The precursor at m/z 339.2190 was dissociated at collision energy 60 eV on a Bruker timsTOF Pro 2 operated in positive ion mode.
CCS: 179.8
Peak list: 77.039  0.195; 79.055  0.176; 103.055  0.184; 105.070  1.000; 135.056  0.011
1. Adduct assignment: [M+H]+
2. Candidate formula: C20H26N4O
3. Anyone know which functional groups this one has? amide; tertiary amine; benzene ring; pyrimidine
4. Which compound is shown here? 1-(4-ethylpyrimidine-5-carbonyl)-4-[(2-methylphenyl)methyl]-1,4-diazepane
5. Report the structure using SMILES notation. n1cncc(C(=O)N2CCCN(Cc3ccccc3C)CC2)c1CC
